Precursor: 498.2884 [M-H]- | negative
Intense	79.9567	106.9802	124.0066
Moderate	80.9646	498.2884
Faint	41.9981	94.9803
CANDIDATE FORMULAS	C27H46FNO2S2 (+0.6 ppm), C21H39FN9O2P (+1.7 ppm), C26H45NO6S (-2.2 ppm); 50 CHNOPSFCl formulas within 5 ppm
FORMULA	C26H45NO6S
PRECURSOR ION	C26H44NO6S-
CLASS	Bile acids, alcohols and derivatives
NP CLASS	Terpenoids / Steroids / Cholane steroids
SMILES	CC(CCC(=O)NCCS(=O)(=O)O)C1CCC2C3C(O)CC4CC(O)CCC4(C)C3CCC12C
INSTRUMENT	Orbitrap ID-X
COLLISION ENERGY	75% (normalized)
